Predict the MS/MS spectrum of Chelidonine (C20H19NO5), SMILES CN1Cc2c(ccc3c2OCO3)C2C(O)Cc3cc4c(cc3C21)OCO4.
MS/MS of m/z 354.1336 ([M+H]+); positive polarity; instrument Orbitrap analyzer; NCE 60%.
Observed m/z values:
{247.075 [100]; 275.070 [75]; 189.070 [62]; 217.065 [56]; 135.044 [17]; 163.039 [12]; 237.091 [10]; 235.076 [10]; 188.071 [10]; 207.081 [9]; 179.086 [6]; 219.081 [6]; 245.060 [6]; 265.086 [6]; 131.049 [4]; 161.060 [4]}
